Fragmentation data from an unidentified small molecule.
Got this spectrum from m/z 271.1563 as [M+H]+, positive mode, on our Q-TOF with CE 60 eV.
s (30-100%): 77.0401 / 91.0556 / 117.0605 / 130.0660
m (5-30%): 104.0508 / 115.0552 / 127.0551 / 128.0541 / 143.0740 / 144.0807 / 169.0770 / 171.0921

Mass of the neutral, [M+H]+ basis: 271.1563 - 1.0073 = 270.1490 Da
Formula: C15H18N4O, +3.6 ppm, RDBE 9 (one of 16 candidates at 10 ppm).
My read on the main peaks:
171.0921 C11H11N2+, loss of C4H8N2O
169.0770 C11H9N2+, loss of C4H10N2O
77.0401 C6H5+, loss of C9H14N4O; phenyl
Substructure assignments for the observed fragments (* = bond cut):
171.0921 *CCc1ccn(-c2ccccc2)n1
169.0770 *CCc1ccn(-c2ccccc2)n1
77.0401 *c1ccccc1
We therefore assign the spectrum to C=CCNC(=O)NCCc1ccn(-c2ccccc2)n1, a compound of formula C15H18N4O.
